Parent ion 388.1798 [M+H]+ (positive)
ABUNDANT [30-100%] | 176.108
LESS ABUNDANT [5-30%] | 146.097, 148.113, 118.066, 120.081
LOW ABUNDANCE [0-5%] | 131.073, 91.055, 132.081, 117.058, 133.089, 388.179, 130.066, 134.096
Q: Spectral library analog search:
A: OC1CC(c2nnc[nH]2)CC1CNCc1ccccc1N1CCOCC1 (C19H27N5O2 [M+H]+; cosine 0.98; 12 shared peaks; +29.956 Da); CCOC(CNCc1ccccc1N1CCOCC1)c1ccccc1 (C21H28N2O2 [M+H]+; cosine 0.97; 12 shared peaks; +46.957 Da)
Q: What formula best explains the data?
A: C21H26ClN3O2
Q: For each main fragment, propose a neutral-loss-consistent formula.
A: 176.108 C11H14NO+; 148.113 C10H14N+; 146.097 C10H12N+
Q: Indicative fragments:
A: 91.055 = benzyl/tropylium
Q: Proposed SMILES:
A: CN(CCC(=O)Nc1cccc(Cl)c1)Cc1ccccc1N1CCOCC1
Q: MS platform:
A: Bruker timsTOF Pro 2
Q: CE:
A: stepped 20/40/60 eV
Q: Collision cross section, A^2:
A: 190.4
